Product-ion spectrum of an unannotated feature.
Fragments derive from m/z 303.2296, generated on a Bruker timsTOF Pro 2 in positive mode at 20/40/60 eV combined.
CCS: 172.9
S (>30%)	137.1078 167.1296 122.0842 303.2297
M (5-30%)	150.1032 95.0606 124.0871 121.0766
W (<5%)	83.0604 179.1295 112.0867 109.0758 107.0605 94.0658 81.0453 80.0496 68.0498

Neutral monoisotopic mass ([M+H]+): 303.2296 - 1.0073 = 302.2223 Da
Formula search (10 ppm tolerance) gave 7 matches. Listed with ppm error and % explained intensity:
C16H26N6 +1.4 ppm, 100%
C13H27FN6O -2.4 ppm, 91%
C15H31ClN4 -4.6 ppm, 3%
C13H30N6S -9.7 ppm, 91%
The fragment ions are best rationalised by C16H26N6 (delta +1.4 ppm, RDBE 7).
Fragment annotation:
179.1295 C9H15N4+, loss of C7H12N2
167.1296 C8H15N4+, loss of C8H12N2
150.1032 C8H12N3+, loss of C8H15N3
137.1078 C8H13N2+, loss of C8H14N4
124.0871 C6H10N3+, loss of C10H17N3
122.0842 C7H10N2+, loss of C9H17N4
121.0766 C7H9N2+, loss of C9H18N4
95.0606 C5H7N2+, loss of C11H20N4
83.0604 C4H7N2+, loss of C12H20N4
Structural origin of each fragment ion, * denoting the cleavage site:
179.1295 *CNC1CCc2nc(CC)nn2C1
167.1296 *NC1CCc2nc(CC)nn2C1
150.1032 *C1CCc2nc(CC)nn2C1
137.1078 *Cc1c[nH]nc1C(C)(C)C
Taken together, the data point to N-[(3-tert-butyl-1H-pyrazol-4-yl)methyl]-2-ethyl-5H,6H,7H,8H-[1,2,4]triazolo[1,5-a]pyridin-6-amine (C16H26N6; CCc1nc2n(n1)CC(NCc1c[nH]nc1C(C)(C)C)CC2).
